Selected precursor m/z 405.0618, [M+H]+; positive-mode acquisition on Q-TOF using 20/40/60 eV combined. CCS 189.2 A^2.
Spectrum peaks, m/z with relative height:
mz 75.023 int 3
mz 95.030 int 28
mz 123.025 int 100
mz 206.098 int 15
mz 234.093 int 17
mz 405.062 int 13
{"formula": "C19H18BrFN2O2", "name": "N-(3-bromophenyl)-1-(4-fluorobenzoyl)piperidine-4-carboxamide", "smiles": "O=C(Nc1cccc(Br)c1)C1CCN(C(=O)c2ccc(F)cc2)CC1"}
